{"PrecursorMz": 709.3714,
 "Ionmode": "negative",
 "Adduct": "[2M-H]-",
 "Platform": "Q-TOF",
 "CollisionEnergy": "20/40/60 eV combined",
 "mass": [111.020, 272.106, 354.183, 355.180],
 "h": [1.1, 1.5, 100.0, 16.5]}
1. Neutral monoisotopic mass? 355.1896
2. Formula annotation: C20H25N3O3
3. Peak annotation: 354.183 C20H24N3O3-
4. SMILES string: O=C(c1ccn(C2CCCCC2)n1)N1CCOC(c2cccc(O)c2)C1
